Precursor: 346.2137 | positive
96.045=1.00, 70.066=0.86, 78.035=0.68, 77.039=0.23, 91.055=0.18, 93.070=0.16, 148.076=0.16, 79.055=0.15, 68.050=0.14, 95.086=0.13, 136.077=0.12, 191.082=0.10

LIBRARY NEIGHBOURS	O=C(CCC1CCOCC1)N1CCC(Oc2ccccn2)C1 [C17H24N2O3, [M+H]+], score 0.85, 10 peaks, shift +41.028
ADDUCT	[M+H]+
FORMULA	C19H27N3O3
FRAGMENTS	96.045 C5H6NO+, 78.035 C5H4N+, 70.066 C4H8N+
DIAGNOSTIC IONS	70.066 = pyrrolinium (proline/pyrrolidine immonium)
SMILES	C1C(CNC(=O)N2CCC(Oc3ccccn3)C2)CCOC12CCC2
INSTRUMENT	Bruker timsTOF Pro 2
COLLISION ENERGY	60 eV
